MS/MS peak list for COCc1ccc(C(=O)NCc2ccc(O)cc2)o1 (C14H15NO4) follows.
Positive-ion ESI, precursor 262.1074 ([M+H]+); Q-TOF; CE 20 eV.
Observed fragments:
strong (>30%): 107.0501 [C7H7O+] 124.0402 [C6H6NO2+] 156.0658 [C7H10NO3+]
medium (5-30%): 139.0398 [C7H7O3+]
weak (<5%): 96.0450 [C5H6NO+] 168.0673 [C8H10NO3+]
Collision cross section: 163.9
